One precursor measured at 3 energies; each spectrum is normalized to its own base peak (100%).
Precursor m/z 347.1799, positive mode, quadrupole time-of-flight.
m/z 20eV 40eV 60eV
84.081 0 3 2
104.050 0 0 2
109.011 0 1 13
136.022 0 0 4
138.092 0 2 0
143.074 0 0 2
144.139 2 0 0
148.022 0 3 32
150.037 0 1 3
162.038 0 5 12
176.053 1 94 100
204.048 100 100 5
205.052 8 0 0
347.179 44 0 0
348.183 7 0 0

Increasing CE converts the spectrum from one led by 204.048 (C11H10NOS+) to one led by 176.053 (C10H10NS+).
Which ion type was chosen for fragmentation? [M+H]+. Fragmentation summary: 204.048 C11H10NOS+, 176.053 C10H10NS+, 162.038 C9H8NS+, 148.022 C8H6NS+. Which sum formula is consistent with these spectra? C19H26N2O2S. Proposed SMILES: CC(C)OC1CCN(C(=O)CCCc2nc3ccccc3s2)CC1. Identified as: 4-(1,3-benzothiazol-2-yl)-1-[4-(propan-2-yloxy)piperidin-1-yl]butan-1-one.
